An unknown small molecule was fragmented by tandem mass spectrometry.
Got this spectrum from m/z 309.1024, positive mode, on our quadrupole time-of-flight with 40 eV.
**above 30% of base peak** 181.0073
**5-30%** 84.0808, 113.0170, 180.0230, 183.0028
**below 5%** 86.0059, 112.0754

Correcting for [M+H]+, the parent compound comes out at 309.1024 - 1.0073 = 308.0951 Da.
Formula: C13H16N4O3S, +2.6 ppm, RDBE 8 (one of 55 candidates at 10 ppm).
The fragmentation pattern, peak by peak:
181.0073 C7H5N2O2S+, loss of C6H12N2O
180.0230 C7H6N3OS+, loss of C6H11NO2
113.0170 C4H5N2S+, loss of C9H12N2O3
84.0808 C5H10N+, loss of C8H7N3O3S
Substructure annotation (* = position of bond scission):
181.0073 *C(=O)c1cnc2n(c1=O)CCS2
The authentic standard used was 5-oxo-N-(2-oxoazepan-3-yl)-2H,3H,5H-[1,3]thiazolo[3,2-a]pyrimidine-6-carboxamide, C13H16N4O3S, SMILES O=C(NC1CCCCNC1=O)c1cnc2n(c1=O)CCS2.
